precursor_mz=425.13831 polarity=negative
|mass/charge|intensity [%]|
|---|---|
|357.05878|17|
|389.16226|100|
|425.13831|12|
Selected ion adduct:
[M+Cl]-
Q: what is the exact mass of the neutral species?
390.1692
Identify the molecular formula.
C22H22N4O3
Loss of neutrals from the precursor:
ClH (hydrogen chloride) to 389.16226
Annotated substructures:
amide, benzene ring, morpholine, pyrazole
Can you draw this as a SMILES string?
Cc1c(NC(=O)c2cnn(-c3ccccc3)c2)cccc1C(=O)N1CCOCC1
MS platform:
Orbitrap ID-X
Collision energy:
NCE 15
